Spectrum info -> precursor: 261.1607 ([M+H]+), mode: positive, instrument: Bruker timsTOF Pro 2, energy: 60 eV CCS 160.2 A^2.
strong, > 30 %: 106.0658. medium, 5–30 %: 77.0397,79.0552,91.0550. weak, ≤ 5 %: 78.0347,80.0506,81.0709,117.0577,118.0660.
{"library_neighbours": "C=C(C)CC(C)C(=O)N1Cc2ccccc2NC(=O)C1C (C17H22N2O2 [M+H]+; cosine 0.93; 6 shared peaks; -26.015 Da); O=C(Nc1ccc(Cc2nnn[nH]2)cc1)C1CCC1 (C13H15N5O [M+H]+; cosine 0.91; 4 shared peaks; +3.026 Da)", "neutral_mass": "260.1525", "candidate_formulas": "C13H25O3P (-2.7 ppm), C15H20N2O2 (+3.6 ppm), C8H17FN8O (+9.6 ppm); 9 CHNOPSFCl formulas within 10 ppm", "formula": "C15H20N2O2", "smiles": "CC1CC(N2CC(=O)Nc3ccccc3C2)CCO1"}
